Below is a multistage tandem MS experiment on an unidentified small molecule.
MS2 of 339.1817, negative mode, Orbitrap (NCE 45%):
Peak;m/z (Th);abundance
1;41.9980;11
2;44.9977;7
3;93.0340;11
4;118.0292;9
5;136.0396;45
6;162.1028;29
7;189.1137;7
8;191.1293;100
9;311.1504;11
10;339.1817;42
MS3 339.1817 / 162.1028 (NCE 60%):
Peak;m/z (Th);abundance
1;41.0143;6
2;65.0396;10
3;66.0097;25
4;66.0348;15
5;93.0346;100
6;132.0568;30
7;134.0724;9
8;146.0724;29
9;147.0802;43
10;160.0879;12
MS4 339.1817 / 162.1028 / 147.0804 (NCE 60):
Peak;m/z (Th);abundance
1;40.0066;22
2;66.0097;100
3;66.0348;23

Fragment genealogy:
C19H23N4O2-, minus C10H11NO2 gives C9H12N3-, minus CH3 gives C8H9N3-
Note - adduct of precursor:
[M-H]-
Top-ranked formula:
C19H24N4O2
Name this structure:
4-(5-CYCLOPROPYL-4H-1,2,4-TRIAZOL-3-YL)-1-(2-ETHOXYBENZOYL)PIPERIDINE
SMILES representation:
CCOc1ccccc1C(=O)N1CCC(c2nc(C3CC3)n[nH]2)CC1
